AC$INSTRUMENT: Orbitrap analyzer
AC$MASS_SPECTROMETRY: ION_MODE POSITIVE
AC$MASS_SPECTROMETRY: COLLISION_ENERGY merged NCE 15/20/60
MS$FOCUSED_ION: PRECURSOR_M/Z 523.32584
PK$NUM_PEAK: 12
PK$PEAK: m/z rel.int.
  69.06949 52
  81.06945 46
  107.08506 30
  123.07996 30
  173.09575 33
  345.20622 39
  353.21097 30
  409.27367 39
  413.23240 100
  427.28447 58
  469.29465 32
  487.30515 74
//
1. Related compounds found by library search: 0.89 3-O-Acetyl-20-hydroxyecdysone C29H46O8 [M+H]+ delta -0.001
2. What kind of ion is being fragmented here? [M+H]+
3. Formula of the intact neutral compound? C29H46O8
4. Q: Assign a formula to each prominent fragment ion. 487.30515 C29H43O6+; 427.28447 C27H39O4+; 413.23240 C25H33O5+; 409.27367 C27H37O3+; 345.20622 C21H29O4+; 173.09575 C12H13O+; 81.06945 C6H9+; 69.06949 C5H9+
5. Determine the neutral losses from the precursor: H4O2 (two waters) to 487.30515
6. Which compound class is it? Lipids and lipid-like molecules > Steroids and steroid derivatives
7. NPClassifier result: Terpenoids / Steroids
8. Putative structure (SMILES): CC(=O)OC1CC2(C)C(CC1O)C(=O)C=C1C2CCC2(C)C(C(C)(O)C(O)CCC(C)(C)O)CCC12O
9. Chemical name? 2-O-Acetyl-20-hydroxyecdysone
